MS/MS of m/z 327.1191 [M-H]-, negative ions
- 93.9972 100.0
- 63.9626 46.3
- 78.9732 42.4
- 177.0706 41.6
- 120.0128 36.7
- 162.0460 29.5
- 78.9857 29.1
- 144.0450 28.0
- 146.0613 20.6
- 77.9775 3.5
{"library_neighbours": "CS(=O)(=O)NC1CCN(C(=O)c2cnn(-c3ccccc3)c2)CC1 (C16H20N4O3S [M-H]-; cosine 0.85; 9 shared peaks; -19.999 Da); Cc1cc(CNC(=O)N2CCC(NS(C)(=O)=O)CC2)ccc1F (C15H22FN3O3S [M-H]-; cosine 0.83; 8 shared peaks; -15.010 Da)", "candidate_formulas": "C15H19ClF2N4 (-0.8 ppm), C15H21FN2O3S (+2.1 ppm), C12H19F3N2O5 (+5.4 ppm), C15H18F2N2O4 (+8.9 ppm); 59 CHNOPSFCl formulas within 10 ppm", "formula": "C15H21FN2O3S", "fragments": "93.9972 CH4NO2S-, 78.9732 HNO2S-, 63.9626 O2S-", "smiles": "CS(=O)(=O)NC1CCN(C(=O)CCc2ccccc2F)CC1", "instrument": "Bruker timsTOF Pro 2", "collision_energy": "60 eV", "ccs": "182.3"}
